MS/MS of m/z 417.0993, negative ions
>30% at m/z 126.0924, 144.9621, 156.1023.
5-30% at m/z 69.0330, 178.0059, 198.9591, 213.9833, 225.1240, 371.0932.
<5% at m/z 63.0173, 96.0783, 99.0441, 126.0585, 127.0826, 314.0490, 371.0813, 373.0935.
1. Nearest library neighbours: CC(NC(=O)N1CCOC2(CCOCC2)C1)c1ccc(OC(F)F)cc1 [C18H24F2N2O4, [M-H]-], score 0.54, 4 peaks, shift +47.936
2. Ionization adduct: [M+HCOO]-
3. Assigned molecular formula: C17H22Cl2N2O3
4. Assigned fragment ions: 371.0932 C17H21Cl2N2O3-; 225.1240 C11H17N2O3-; 213.9833 C9H6Cl2NO-; 178.0059 C9H5ClNO-; 156.1023 C8H14NO2-; 144.9621 C6H3Cl2-; 126.0924 C7H12NO-; 69.0330 C4H5O-
5. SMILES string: CC(NC(=O)N1CCOC2(CCOCC2)C1)c1cc(Cl)ccc1Cl
6. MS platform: Bruker timsTOF Pro 2
7. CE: 40 eV
8. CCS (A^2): 204.5
